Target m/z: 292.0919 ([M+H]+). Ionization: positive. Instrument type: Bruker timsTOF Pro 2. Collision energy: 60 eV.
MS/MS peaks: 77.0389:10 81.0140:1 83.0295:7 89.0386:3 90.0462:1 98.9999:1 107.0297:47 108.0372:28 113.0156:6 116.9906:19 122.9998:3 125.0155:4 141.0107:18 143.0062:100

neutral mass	291.0838
fragments	143.0062 C7H5ClF+; 141.0107 C7H6ClO+; 125.0155 C7H6Cl+; 113.0156 C6H6Cl+; 77.0389 C6H5+
diagnostic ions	125.0155 = chlorobenzyl, 77.0389 = phenyl
formula	C13H16ClF2NO2
rdbe	5
groups	secondary amine, benzene ring, aryl chloride
smiles	FC(F)Oc1ccc(Cl)cc1CNCC1CCCO1
